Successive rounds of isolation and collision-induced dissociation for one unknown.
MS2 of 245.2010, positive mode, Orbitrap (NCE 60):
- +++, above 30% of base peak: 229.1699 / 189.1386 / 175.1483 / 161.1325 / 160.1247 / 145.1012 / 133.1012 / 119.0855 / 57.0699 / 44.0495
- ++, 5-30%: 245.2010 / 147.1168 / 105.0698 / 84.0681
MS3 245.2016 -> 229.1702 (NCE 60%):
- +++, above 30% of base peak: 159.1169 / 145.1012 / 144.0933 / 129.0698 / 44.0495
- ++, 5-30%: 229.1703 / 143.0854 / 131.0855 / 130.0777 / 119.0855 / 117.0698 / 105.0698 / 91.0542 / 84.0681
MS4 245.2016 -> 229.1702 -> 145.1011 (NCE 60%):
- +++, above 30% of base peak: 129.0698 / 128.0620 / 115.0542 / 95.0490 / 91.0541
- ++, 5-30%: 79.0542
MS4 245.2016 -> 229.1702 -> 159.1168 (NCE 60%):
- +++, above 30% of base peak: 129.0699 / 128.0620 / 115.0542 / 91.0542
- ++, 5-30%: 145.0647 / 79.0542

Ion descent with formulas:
C16H25N2+ -(CH4)-> C15H21N2+ -(C4H8N2)-> C11H13+
C16H25N2+ -(CH4)-> C15H21N2+ -(C3H6N2)-> C12H15+
ADDUCT	[M+H]+
FORMULA	C16H24N2
CLASS	Benzenoids > Benzene and substituted derivatives > Phenylpropanes
SMILES	Cc1cc(C(C)(C)C)cc(C)c1CC1=NCCN1
NAME	xylometazoline
